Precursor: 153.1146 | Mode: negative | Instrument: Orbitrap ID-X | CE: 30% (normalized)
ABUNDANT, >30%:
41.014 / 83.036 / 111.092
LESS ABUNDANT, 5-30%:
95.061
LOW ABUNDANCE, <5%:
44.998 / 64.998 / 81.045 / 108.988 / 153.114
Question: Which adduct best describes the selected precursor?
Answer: [M-H]-
Question: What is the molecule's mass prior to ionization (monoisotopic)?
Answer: 154.1218
Question: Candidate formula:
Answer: C7H14N4
Question: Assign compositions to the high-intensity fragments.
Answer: 111.092 C6H11N2-; 95.061 C5H7N2-; 83.036 C2H3N4-; 41.014 CHN2-
Question: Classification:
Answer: Organonitrogen compounds / Guanidines
Question: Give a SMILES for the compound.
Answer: CCC(C)(C)N=C(N)NC#N
Question: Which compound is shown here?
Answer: Guancydine
